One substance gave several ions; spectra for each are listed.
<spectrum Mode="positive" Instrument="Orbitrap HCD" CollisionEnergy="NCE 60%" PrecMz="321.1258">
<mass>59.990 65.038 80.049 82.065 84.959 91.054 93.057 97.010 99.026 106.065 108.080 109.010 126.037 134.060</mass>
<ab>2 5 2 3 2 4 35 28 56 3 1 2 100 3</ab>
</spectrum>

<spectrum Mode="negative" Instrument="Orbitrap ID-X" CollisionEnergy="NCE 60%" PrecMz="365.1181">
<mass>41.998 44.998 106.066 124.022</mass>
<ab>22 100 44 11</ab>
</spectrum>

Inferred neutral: 320.1185 from 321.1258 as [M+H]+, 320.1199 from 365.1181 as [M+HCOO]-
Formula	C16H20N2O3S
Fragments	from the [M+HCOO]- precursor, 106.066 C7H8N-, 41.998 CNO-
Smiles	Cc1ccccc1NC(=O)NCC(OCCO)c1cccs1
